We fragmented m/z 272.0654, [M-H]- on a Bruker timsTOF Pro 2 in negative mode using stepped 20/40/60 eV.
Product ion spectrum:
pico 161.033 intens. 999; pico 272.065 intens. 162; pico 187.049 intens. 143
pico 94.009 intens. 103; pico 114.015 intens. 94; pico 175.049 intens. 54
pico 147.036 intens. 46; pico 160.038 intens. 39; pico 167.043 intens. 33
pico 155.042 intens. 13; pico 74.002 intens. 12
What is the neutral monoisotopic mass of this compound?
273.0725
Precursor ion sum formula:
C11H9F3N3O2-
Which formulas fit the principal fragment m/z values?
187.049 C8H6F3N2-; 175.049 C7H6F3N2-; 167.043 C8H5F2N2-; 161.033 C6H4F3N2-; 160.038 C7H5F3N-; 147.036 C8H4FN2-
Determine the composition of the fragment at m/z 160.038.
C7H5F3N-
Proposed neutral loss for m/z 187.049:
C3H3NO2
MolecularFormula:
C11H10F3N3O2
Total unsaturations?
7
Which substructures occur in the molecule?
imide, pyridine, trifluoromethyl
Connectivity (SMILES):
CN1C(=O)CC(Nc2ccc(C(F)(F)F)cn2)C1=O
